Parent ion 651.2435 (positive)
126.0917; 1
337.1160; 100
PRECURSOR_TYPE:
[2M+Na]+
What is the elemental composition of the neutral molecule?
C17H18N2O4
Major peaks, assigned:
337.1160 C17H18N2NaO4+
Compound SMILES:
O=C(O)CC1CCCN(C(=O)c2cc(-c3ccccc3)on2)C1
MS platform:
Bruker timsTOF Pro 2
Collision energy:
stepped 20/40/60 eV
Collision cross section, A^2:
258.3
